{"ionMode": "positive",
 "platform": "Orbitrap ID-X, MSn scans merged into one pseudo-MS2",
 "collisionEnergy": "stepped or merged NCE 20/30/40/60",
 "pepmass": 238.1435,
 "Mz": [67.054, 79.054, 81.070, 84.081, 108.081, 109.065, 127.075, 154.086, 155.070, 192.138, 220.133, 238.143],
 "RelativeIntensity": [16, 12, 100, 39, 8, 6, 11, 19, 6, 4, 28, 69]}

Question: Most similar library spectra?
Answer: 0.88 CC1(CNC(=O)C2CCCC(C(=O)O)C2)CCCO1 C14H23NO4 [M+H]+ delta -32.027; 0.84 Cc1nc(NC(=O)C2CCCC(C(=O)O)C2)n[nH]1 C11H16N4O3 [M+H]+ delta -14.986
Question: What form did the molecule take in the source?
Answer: [M+H-H2O]+
Question: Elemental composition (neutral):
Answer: C13H21NO4
Question: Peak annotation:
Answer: 220.133 C13H18NO2+; 154.086 C8H12NO2+; 127.075 C7H11O2+; 108.081 C7H10N+; 84.081 C5H10N+; 81.070 C6H9+; 79.054 C6H7+; 67.054 C5H7+
Question: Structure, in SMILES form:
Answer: O=C(O)C1CCCC(C(=O)NCC2(CO)CC2)C1
